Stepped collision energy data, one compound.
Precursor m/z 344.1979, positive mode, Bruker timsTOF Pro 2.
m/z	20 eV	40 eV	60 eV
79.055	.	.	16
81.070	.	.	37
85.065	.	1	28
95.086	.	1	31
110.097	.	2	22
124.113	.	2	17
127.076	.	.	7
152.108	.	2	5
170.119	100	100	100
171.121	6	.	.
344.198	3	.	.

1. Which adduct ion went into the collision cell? [M+H]+
2. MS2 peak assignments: 170.119 C9H16NO2+, 124.113 C8H14N+, 110.097 C7H12N+, 95.086 C7H11+, 85.065 C5H9O+, 81.070 C6H9+, 79.055 C6H7+
3. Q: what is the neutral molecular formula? C19H25N3O3
4. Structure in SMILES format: CCc1ccc(-c2noc(CN3CCCC(CC(=O)O)CC3)n2)cc1
